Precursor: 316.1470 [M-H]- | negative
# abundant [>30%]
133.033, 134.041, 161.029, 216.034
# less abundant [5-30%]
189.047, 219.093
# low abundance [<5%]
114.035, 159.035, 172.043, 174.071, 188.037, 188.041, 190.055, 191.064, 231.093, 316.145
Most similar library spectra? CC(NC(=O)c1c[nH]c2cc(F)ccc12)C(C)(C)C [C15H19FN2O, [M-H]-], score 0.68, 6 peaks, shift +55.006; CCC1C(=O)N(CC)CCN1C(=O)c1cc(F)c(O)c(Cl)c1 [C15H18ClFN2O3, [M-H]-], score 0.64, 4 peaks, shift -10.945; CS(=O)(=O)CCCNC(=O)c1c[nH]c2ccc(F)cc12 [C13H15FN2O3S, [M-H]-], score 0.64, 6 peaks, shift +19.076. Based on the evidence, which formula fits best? C17H20FN3O2. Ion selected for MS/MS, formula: C17H19FN3O2-. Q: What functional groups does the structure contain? amide; lactam; benzene ring; indole; aryl fluoride. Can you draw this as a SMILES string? CCCN1CCCN(C(=O)c2cc3c(F)cccc3[nH]2)CC1=O. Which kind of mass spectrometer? Bruker timsTOF Pro 2. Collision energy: 40 eV. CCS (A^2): 177.1.
